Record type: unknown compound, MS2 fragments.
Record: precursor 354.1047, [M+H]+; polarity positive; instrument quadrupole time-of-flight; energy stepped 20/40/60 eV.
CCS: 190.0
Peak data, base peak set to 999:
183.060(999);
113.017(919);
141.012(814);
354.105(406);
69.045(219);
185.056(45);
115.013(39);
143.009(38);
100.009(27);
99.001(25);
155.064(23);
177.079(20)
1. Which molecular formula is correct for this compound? C16H20ClN3O2S
2. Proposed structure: COc1cc(Cl)c(C)cc1NC(=O)CSc1nccn1C(C)C
